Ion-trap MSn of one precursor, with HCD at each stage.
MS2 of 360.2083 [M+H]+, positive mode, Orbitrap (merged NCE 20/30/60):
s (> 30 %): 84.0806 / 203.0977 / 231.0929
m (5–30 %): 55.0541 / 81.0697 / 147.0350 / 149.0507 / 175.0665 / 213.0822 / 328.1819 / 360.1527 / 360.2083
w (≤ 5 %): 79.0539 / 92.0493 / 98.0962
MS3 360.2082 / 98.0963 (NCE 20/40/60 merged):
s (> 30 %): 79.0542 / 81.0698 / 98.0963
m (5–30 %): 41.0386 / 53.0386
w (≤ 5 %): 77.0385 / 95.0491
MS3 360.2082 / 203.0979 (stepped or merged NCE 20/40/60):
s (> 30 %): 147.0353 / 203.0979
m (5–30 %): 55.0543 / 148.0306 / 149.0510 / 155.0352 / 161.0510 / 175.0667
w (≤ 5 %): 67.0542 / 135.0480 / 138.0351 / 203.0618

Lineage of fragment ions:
C20H27FN3O2+, minus C14H15FN2O2 gives C6H12N+
C20H27FN3O2+, minus C8H15NO2 gives C12H12FN2+
{"formula": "C20H26FN3O2", "smiles": "COC1CCCC1CNC(=O)C1CCN(c2ccc(C#N)cc2F)CC1"}
